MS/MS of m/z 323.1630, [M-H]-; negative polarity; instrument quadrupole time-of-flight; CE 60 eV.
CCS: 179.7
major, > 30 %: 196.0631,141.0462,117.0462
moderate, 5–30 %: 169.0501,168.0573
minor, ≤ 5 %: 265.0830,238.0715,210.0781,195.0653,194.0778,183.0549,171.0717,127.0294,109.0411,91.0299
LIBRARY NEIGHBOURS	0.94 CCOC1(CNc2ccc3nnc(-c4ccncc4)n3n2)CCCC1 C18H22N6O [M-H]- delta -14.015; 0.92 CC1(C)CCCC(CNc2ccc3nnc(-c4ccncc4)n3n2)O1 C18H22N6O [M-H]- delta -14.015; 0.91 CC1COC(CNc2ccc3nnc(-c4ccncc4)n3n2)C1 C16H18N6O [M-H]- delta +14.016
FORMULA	C17H20N6O
SMILES	CCOC1(CNc2ccc3nnc(-c4ccncc4)n3n2)CCC1
